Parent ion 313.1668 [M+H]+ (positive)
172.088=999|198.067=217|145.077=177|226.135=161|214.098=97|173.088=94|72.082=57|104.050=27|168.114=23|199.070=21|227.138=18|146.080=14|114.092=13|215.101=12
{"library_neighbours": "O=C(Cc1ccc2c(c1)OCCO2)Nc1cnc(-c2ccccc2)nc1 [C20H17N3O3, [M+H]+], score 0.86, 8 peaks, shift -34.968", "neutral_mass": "312.1586", "formula": "C17H20N4O2", "fragments": "226.135 C14H16N3+; 214.098 C12H12N3O+; 198.067 C11H8N3O+; 172.088 C10H10N3+; 72.082 C4H10N+", "smiles": "C(CCC)(NC(C)=O)C(=O)Nc1cnc(-c2ccccc2)nc1", "instrument": "Bruker timsTOF Pro 2", "collision_energy": "40 eV", "ccs": "181.6"}
